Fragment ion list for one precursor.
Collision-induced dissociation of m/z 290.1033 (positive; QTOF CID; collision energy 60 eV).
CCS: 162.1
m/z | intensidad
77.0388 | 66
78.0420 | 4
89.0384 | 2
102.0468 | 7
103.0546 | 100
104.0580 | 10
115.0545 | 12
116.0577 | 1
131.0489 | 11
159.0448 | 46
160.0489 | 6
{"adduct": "[M+H]+", "neutral_mass": "289.0950", "formula": "C15H15NO5", "rdbe": "9", "smiles": "Cc1c(C(=O)N2CCOC(C(=O)O)C2)oc2ccccc12"}
